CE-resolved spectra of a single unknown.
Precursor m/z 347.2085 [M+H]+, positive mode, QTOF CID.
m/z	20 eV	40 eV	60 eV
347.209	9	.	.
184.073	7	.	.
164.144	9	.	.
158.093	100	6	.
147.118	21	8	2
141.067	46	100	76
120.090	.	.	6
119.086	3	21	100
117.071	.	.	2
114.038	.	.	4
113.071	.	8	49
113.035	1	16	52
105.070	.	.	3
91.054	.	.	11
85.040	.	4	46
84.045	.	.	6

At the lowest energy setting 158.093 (C6H12N3O2+) is the base peak; at the highest, 119.086 (C9H11+) is.
FORMULA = C18H26N4O3
SMILES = Cc1ccc(CC(C)NC(=O)NCCCN2C(=O)CNC2=O)c(C)c1
